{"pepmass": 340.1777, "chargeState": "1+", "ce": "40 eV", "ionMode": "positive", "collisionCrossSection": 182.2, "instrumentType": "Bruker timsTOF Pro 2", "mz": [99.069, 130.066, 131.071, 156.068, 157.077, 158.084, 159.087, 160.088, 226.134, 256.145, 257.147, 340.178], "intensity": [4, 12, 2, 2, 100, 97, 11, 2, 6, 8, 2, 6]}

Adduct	[M+H]+
Candidate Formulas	C13H24F3N5S (-0.1 ppm), C18H21N5O2 (+2.6 ppm), C14H29NO6S (-3.3 ppm), C13H22ClN9 (+5.2 ppm); 33 CHNOPSFCl formulas within 10 ppm
Formula	C18H21N5O2
Precursor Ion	C18H22N5O2+
Fragments	256.145 C15H18N3O+; 226.134 C14H16N3+; 158.084 C10H10N2+; 157.077 C10H9N2+; 130.066 C9H8N+
Rdbe	11
Smiles	Cc1noc(C2C(C)OCCN2Cc2ccc(-n3ccnc3)cc2)n1
